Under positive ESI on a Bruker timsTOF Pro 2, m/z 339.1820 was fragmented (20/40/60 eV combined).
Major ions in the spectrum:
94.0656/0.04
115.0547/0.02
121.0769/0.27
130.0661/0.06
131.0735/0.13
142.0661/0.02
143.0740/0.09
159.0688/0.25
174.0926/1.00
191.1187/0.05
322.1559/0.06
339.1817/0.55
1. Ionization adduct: [M+H]+
2. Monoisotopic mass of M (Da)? 338.1743
3. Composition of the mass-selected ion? C19H23N4O2+
4. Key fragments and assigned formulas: 174.0926 C11H12NO+, 143.0740 C10H9N+, 131.0735 C9H9N+, 130.0661 C9H8N+, 121.0769 C7H9N2+
5. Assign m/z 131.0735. C9H9N+
6. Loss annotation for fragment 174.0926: C8H11N3O
7. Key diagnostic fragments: 130.0661 = indolylmethyl (quinolinium)
8. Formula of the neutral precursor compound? C19H22N4O2
9. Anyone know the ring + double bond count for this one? 11
10. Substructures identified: amide; methoxy; benzene ring; indole; pyrazole
11. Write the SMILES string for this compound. COc1ccc2[nH]cc(CCNC(=O)C3CCc4cn[nH]c4C3)c2c1
12. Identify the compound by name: N-[2-(5-methoxy-1H-indol-3-yl)ethyl]-4,5,6,7-tetrahydro-1H-indazole-6-carboxamide
